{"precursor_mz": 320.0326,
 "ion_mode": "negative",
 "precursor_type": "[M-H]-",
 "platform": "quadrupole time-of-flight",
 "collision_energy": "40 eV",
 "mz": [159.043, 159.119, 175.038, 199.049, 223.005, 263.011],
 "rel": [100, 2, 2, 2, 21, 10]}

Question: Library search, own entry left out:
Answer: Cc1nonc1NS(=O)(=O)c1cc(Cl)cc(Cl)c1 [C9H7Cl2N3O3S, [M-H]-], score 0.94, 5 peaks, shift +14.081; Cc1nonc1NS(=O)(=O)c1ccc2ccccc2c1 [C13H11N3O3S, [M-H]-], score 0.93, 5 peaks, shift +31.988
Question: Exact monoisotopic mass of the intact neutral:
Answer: 321.0395
Question: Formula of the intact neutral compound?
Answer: C11H10F3N3O3S
Question: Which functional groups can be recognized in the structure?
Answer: sulfonamide; benzene ring; trifluoromethyl
Question: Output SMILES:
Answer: Cc1nc(NS(=O)(=O)c2ccc(C)c(C(F)(F)F)c2)no1
Question: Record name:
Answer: 4-methyl-N-(5-methyl-1,2,4-oxadiazol-3-yl)-3-(trifluoromethyl)benzene-1-sulfonamide
